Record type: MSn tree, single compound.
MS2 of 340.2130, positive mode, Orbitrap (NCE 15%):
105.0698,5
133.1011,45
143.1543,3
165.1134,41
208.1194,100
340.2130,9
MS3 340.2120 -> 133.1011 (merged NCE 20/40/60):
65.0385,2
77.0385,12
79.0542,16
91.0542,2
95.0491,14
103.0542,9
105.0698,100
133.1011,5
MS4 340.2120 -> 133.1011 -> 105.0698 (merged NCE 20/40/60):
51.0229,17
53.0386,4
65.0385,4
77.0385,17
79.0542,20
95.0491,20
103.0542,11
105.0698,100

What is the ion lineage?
C19H26N5O+ -(C9H13N5O)-> C10H13+ -(C2H4)-> C8H9+
{"adduct": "[M+H]+", "formula": "C19H25N5O", "smiles": "CCC(NC(=O)N1CCN(c2cccnn2)CC1)c1ccc(C)cc1"}
